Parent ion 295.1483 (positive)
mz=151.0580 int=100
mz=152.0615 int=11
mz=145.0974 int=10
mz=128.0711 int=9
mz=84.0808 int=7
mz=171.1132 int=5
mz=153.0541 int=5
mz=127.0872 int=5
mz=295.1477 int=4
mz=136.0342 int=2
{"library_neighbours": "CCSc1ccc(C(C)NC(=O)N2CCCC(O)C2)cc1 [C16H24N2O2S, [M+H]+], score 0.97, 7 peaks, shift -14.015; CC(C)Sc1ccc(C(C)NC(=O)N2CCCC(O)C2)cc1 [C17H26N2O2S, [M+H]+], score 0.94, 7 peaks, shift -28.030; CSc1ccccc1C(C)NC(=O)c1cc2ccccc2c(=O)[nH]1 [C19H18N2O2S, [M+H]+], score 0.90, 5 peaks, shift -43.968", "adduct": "[M+H]+", "formula": "C15H22N2O2S", "fragments": "151.0580 C9H11S+, 145.0974 C6H13N2O2+, 128.0711 C6H10NO2+", "rdbe": "6", "groups": "alcohol, urea, thioether, benzene ring, pyrrolidine", "smiles": "CSc1ccc(C(C)NC(=O)N2CCC(C)(O)C2)cc1", "name": "3-hydroxy-3-methyl-N-[(1R)-1-[4-(methylsulfanyl)phenyl]ethyl]pyrrolidine-1-carboxamide", "instrument": "Bruker timsTOF Pro 2", "collision_energy": "20 eV", "ccs": "174.7"}
